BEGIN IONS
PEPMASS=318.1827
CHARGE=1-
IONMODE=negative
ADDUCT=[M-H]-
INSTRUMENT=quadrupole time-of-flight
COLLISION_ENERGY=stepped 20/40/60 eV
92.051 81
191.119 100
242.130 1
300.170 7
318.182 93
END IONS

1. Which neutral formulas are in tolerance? C17H25N3O3 (+1.2 ppm), C11H26N7O2P (+4.4 ppm), C12H25F4N3O2 (+5.3 ppm), C15H22FN7 (-6.6 ppm), C14H29N3O3S (-9.4 ppm); 16 CHNOPSFCl formulas within 10 ppm
2. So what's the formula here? C17H25N3O3
3. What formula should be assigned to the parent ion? C17H24N3O3-
4. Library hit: N-(2-methylpropyl)-2-[2-(morpholin-4-yl)acetamido]benzamide
5. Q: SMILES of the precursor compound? CC(C)CNC(=O)c1ccccc1NC(=O)CN1CCOCC1
